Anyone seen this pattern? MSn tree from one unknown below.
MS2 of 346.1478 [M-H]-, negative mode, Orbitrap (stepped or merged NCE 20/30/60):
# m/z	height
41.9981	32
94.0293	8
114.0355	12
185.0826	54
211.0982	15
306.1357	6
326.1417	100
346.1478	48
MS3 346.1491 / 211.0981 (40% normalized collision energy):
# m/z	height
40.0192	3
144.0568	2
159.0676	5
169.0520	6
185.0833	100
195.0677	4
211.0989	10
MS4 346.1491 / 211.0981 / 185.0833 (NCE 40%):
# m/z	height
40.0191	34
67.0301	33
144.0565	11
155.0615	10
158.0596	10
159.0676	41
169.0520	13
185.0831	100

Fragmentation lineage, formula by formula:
C17H18F2N5O-, minus C5H7F2NO gives C12H11N4-, minus C2H2 gives C10H9N4-
- Elemental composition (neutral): C17H19F2N5O
- Structure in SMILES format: C1CN(c2cc(-c3cccnc3)[nH]n2)CCN1C(=O)C(F)(F)CC=C
